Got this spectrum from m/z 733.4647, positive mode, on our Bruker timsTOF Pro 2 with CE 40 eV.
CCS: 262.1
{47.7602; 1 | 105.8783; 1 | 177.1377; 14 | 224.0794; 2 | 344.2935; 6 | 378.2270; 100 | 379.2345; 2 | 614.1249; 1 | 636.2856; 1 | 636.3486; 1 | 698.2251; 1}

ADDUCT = [2M+Na]+
FORMULA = C20H29N5O
FRAGMENTS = 378.2270 C20H29N5NaO+
SMILES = Cc1nc2ccccc2n1CCNC(=O)N1CCCC1CN1CCCC1
